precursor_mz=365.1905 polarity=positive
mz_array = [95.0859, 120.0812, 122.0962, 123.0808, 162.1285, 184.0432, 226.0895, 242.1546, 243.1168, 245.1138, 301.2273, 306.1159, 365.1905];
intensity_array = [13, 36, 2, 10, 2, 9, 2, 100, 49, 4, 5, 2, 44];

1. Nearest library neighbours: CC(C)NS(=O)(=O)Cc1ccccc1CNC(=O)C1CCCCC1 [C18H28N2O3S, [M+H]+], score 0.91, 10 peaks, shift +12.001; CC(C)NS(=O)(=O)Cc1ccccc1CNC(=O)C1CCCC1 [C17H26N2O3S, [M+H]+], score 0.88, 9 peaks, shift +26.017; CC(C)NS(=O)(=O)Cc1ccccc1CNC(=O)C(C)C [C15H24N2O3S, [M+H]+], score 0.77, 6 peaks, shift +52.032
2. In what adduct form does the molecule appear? [M+H]+
3. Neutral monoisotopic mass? 364.1821
4. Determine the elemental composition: C19H28N2O3S
5. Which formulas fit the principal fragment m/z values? 242.1546 C16H20NO+; 184.0432 C8H10NO2S+; 123.0808 C8H11O+; 120.0812 C8H10N+; 95.0859 C7H11+
6. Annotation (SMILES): CC(C)NS(=O)(=O)Cc1ccccc1CNC(=O)C1CC2CCC1C2
7. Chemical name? N-[(2-{[(propan-2-yl)sulfamoyl]methyl}phenyl)methyl]bicyclo[2.2.1]heptane-2-carboxamide
8. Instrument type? Bruker timsTOF Pro 2
9. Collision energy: 20 eV
10. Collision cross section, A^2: 187.0
